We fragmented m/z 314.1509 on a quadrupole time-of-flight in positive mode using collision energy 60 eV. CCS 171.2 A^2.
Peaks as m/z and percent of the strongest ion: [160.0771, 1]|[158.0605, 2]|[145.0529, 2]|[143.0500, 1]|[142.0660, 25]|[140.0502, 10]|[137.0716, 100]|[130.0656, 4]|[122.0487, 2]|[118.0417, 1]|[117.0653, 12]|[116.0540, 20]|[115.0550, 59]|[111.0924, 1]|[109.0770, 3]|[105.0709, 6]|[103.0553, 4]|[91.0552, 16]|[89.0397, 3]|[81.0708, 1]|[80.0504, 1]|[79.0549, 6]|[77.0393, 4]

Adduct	[M+H]+
Neutral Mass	313.1426
Precursor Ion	C17H20N3O3+
Fragments	142.0660 C10H8N+; 140.0502 C10H6N+; 137.0716 C7H9N2O+; 115.0550 C9H7+; 91.0552 C7H7+
Diagnostic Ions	91.0552 = benzyl/tropylium, 77.0393 = phenyl
Formula	C17H19N3O3
Rdbe	10
Groups	carboxylic acid; amide; benzene ring; pyrazole
Smiles	Cc1nn(C)c(C)c1C(=O)N1CCc2cccc(C(=O)O)c2C1
